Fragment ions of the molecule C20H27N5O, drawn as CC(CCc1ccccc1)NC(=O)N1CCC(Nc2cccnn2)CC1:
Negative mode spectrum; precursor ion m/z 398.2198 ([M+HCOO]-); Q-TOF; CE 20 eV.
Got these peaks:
Peak m/z|Abund
177.1141|999
352.2140|541
